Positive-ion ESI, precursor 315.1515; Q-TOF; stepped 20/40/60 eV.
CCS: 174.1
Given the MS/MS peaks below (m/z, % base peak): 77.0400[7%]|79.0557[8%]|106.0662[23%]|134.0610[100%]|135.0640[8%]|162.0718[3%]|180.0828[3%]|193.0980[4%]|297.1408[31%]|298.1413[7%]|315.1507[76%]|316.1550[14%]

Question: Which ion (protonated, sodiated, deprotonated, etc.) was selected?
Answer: [M+H]+
Question: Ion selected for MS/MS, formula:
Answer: C18H20FN2O2+
Question: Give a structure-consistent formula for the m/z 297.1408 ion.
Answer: C18H18FN2O+
Question: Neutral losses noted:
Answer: H2O (water) to 297.1408
Question: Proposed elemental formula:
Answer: C18H19FN2O2
Question: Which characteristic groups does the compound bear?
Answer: amide; alcohol; tertiary amine; benzene ring; pyrrolidine; aryl fluoride
Question: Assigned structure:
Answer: NC(=O)c1cccc(CN2CC(O)CC2c2cccc(F)c2)c1
